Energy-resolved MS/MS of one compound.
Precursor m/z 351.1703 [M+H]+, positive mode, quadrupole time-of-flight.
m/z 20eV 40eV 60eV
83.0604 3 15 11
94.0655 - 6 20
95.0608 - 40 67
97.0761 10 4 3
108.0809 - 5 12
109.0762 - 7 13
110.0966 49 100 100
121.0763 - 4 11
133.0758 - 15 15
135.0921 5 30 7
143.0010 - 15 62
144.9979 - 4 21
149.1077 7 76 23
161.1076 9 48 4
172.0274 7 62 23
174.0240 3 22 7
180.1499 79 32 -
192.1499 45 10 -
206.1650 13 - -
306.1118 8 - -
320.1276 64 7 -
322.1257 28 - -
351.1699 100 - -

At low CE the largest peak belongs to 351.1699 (C16H24ClN6O+); by high CE, 110.0966 (C7H12N+) is largest.
1. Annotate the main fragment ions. 320.1276 C15H19ClN5O+, 192.1499 C11H18N3+, 180.1499 C10H18N3+, 172.0274 C6H7ClN3O+, 161.1076 C10H13N2+, 149.1077 C9H13N2+, 143.0010 C5H4ClN2O+, 135.0921 C8H11N2+
2. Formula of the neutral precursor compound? C16H23ClN6O
3. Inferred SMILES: COc1ncc(Cl)c(NCC2CCCN(C)C2c2ccnn2C)n1
4. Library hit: 5-chloro-2-methoxy-N-{[(2R,3S)-1-methyl-2-(1-methyl-1H-pyrazol-5-yl)piperidin-3-yl]methyl}pyrimidin-4-amine
